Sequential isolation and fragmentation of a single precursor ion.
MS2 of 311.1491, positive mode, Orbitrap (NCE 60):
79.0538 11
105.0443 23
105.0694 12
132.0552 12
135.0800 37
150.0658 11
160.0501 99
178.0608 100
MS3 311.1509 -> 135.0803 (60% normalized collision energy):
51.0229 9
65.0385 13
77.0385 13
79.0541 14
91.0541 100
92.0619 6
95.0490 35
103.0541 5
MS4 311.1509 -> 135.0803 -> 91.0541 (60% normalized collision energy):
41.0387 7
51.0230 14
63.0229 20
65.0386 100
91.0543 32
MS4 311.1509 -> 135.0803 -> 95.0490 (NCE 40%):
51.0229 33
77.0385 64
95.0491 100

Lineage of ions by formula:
C17H19N4O2+ -(C8H8N4O)-> C9H11O+ -(C2H4O)-> C7H7+
C17H19N4O2+ -(C8H8N4O)-> C9H11O+ -(C3H4)-> C6H7O+
{"adduct": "[M+H]+", "formula": "C17H18N4O2", "smiles": "O(C)c1cc(C)cc(CNC(=O)c2cnn3ccc(C)nc23)c1"}
